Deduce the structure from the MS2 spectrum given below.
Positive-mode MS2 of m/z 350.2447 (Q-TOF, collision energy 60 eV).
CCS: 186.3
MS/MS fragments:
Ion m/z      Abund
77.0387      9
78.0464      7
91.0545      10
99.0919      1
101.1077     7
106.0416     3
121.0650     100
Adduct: [M+H]+
Formula: C19H31N3O3
Smiles: COc1ccc(COCC(=O)NCC(C)(C)N2CCN(C)CC2)cc1
